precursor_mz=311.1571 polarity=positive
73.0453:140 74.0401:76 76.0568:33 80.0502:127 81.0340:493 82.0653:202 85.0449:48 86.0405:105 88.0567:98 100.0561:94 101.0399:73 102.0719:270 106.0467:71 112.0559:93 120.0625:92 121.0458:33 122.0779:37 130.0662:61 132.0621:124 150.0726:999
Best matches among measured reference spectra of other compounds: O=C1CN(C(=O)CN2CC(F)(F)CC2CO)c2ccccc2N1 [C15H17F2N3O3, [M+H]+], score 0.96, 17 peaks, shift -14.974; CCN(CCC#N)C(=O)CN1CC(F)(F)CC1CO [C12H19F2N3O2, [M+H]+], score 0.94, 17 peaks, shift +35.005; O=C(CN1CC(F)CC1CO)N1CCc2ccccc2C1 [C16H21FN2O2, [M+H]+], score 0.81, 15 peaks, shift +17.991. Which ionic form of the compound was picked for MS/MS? [M+H]+. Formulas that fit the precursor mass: C17H24FO2P (+0.1 ppm), C9H20F2N8S (-0.5 ppm), C16H20F2N2O2 (+1.7 ppm); 28 CHNOPSFCl formulas within 10 ppm. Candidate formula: C16H20F2N2O2. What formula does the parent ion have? C16H21F2N2O2+. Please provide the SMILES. C1CN(C(=O)CN2CC(F)(F)CC2CO)Cc2ccccc21. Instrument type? Bruker timsTOF Pro 2. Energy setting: 60 eV. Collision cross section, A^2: 173.1.
